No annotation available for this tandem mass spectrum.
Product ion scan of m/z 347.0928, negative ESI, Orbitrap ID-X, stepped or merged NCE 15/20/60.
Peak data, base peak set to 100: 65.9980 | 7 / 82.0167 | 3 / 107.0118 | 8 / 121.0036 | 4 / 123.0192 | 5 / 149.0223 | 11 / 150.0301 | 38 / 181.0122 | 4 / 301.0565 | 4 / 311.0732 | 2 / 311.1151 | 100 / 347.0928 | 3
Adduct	[M+Cl]-
Neutral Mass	312.1222
Precursor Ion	C16H16ClN4O3-
Fragments	311.1151 C16H15N4O3-
Neutral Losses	ClH (hydrogen chloride) to 311.1151
Formula	C16H16N4O3
Rdbe	11
Groups	amide; benzene ring; pyrimidine
Smiles	CCc1ccc(NC(=O)Cn2cnc3onc(C)c3c2=O)cc1
Name	N-(4-ETHYLPHENYL)-2-{3-METHYL-4-OXO-4H,5H-[1,2]OXAZOLO[5,4-D]PYRIMIDIN-5-YL}ACETAMIDE
